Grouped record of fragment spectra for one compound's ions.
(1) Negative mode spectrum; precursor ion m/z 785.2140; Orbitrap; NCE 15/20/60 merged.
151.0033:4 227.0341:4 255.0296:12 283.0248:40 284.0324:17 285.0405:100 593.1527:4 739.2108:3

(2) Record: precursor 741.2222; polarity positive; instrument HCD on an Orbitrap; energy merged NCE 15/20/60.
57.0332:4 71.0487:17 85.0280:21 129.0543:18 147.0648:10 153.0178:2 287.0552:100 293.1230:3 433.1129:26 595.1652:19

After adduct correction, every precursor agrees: 740.2158 from 785.2140 as [M+HCOO]-, 740.2149 from 741.2222 as [M+H]+.
formula	C33H40O19
fragments	from the [M+HCOO]- precursor, 285.0405 C15H9O6-; 284.0324 C15H8O6-; 283.0248 C15H7O6-; 255.0296 C14H7O5-; 151.0033 C7H3O4-
np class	Shikimates and Phenylpropanoids / Flavonoids / Flavonols
name	Grosvenorine
smiles	CC1OC(Oc2c(-c3ccc(O)cc3)oc3cc(OC4OC(C)C(O)C(O)C4OC4OC(CO)C(O)C(O)C4O)cc(O)c3c2=O)C(O)C(O)C1O
main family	Crassulaceae
